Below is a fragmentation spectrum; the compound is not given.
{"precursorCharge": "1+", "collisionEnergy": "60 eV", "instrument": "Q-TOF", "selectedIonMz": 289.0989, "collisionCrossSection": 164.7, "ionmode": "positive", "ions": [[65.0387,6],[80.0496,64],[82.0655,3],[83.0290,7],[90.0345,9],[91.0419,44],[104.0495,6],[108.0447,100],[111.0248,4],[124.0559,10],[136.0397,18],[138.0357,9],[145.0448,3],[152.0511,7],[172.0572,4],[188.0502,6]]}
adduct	[M+H]+
neutral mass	288.0910
precursor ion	C15H14FN2O3+
fragments	108.0447 C6H6NO+, 91.0419 C6H5N+, 80.0496 C5H6N+
formula	C15H13FN2O3
groups	amide; benzene ring; pyridine; aryl fluoride
smiles	Cc1cc(=O)[nH]cc1C(=O)N1CCOc2cc(F)ccc21
